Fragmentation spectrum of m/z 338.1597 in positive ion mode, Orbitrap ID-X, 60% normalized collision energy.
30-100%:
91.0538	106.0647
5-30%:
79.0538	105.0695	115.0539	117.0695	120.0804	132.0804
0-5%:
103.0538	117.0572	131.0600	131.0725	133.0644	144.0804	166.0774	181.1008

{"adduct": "[M+H]+", "formula": "C18H19N5O2", "smiles": "O=C(NC(CO)Cc1ccccc1)C(c1ccccc1)n1cnnn1"}
